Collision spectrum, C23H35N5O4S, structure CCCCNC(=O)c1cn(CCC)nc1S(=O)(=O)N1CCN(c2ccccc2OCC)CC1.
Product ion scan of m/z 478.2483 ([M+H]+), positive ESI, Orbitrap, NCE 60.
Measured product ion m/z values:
mass & RA & Ion \\
164.1066 & 100 & C10H14NO+ \\
204.1254 & 42 &  \\
137.0705 & 17 & C7H9N2O+ \\
175.0863 & 14 & C10H11N2O+ \\
95.0235 & 12 &  \\
203.1176 & 10 & C12H15N2O+ \\
134.0596 & 9 & C8H8NO+ \\
149.0831 & 7 &  \\
